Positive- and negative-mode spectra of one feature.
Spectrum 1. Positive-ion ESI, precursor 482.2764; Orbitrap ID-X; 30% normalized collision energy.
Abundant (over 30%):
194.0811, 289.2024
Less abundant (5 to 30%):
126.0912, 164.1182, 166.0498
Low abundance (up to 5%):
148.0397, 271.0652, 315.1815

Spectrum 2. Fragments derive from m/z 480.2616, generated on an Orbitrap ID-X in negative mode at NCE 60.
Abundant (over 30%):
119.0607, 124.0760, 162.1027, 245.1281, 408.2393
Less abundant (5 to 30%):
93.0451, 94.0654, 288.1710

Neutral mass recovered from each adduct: 481.2691 from 482.2764 as [M+H]+, 481.2689 from 480.2616 as [M-H]-.
What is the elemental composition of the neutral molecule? C26H35N5O4
Fragment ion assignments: from the [M+H]+ precursor, 289.2024 C16H25N4O+; 194.0811 C10H12NO3+; 166.0498 C8H8NO3+; 164.1182 C9H14N3+; 126.0912 C7H12NO+
Report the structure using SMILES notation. CCOC(=O)c1[nH]c(C)c(C(=O)N2CCC(CC(=O)N3CCN(c4ccccn4)CC3)CC2)c1C
